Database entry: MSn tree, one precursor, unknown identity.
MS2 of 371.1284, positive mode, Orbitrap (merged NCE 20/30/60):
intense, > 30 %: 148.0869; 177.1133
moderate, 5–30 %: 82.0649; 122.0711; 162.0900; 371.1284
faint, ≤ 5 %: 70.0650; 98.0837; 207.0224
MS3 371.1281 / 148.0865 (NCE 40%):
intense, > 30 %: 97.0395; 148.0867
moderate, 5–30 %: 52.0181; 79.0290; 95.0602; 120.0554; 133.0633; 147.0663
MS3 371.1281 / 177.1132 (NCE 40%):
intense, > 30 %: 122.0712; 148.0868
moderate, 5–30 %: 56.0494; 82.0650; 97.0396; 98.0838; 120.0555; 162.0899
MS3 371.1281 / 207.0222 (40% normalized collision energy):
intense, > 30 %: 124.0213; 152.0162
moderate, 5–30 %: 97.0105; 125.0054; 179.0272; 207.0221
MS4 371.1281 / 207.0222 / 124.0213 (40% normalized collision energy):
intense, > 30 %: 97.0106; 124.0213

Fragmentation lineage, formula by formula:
C17H19N6O2S+, minus C9H9N3O2S gives C8H10N3+
C17H19N6O2S+, minus C8H6N2O2S gives C9H13N4+
C17H19N6O2S+, minus C8H12N4 gives C9H7N2O2S+, minus C3HNO2 gives C6H6NS+
Adduct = [M+H]+
Formula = C17H18N6O2S
Smiles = O=C(CN1CCN(c2cnccn2)CC1)Nc1nc(-c2ccco2)cs1
